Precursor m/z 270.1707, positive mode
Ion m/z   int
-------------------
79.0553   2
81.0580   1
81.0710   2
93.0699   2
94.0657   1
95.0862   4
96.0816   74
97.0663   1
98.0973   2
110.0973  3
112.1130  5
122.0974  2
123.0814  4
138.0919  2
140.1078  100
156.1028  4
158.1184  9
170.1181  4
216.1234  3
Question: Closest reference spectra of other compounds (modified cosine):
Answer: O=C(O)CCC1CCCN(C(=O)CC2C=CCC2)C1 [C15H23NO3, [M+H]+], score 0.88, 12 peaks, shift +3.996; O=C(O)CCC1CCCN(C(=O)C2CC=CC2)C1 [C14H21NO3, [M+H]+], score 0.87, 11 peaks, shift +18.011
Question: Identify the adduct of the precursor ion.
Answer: [M+H]+
Question: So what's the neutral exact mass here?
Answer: 269.1627
Question: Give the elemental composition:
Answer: C14H23NO4
Question: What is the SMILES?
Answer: O=C(O)CC1CCCN(C(=O)COCC2CC2)CC1
Question: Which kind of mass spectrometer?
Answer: Bruker timsTOF Pro 2
Question: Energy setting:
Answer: 40 eV
Question: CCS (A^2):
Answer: 164.1
